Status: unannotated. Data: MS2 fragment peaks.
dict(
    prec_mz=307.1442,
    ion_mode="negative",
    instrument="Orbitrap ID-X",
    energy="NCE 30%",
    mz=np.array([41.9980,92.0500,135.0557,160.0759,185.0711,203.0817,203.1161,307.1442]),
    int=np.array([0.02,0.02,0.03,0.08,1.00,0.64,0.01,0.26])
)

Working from [M-H]-: M = 307.1442 + 1.0073 = 308.1515 Da.
Q: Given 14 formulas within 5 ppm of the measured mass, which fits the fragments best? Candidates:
C12H17FN8O +1.8 ppm, 64%
C9H18F2N8O2 -2.0 ppm, 100%
C19H20N2O2 -3.2 ppm, 99%
C10H22FN6O2P -3.6 ppm, 95%
Equal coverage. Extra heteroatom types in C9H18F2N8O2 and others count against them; C19H20N2O2 stands (-3.2 ppm, RDBE 11).
Fragment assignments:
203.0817 C11H11N2O2-, loss of C8H8
185.0711 C11H9N2O-, loss of C8H10O
160.0759 C10H10NO-, loss of C9H9NO
Everything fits 2-[(cyclopropylcarbonyl)amino]-N-(2-phenylethyl)benzamide, C19H20N2O2, SMILES O=C(NCCc1ccccc1)c1ccccc1NC(=O)C1CC1.
